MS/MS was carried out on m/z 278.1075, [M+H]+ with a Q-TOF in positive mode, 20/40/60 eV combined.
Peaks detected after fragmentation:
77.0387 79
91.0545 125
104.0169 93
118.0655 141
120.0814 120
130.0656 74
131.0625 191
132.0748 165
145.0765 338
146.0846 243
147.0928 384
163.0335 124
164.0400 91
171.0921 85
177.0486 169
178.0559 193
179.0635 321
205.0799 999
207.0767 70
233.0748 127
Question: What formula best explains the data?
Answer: C12H15N5OS
Question: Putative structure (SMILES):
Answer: Cc1cccc(C)c1-n1nnnc1SC(C)C(N)=O
